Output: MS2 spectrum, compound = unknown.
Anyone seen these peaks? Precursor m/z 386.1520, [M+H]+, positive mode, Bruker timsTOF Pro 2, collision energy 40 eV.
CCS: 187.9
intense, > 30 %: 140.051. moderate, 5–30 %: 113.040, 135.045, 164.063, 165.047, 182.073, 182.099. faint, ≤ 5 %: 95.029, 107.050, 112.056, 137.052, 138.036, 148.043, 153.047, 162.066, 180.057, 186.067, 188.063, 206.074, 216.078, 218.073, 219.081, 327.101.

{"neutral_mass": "385.1438", "precursor_ion": "C20H21FN3O4+", "fragments": "182.099 C10H13FNO+; 140.051 C7H7FNO+; 113.040 C6H6FO+", "formula": "C20H20FN3O4", "rdbe": "12", "groups": "aniline nitrogen; benzene ring; aryl fluoride", "smiles": "CC(C)Oc1ccc(F)cc1NCc1noc(C2COc3ccccc3O2)n1"}
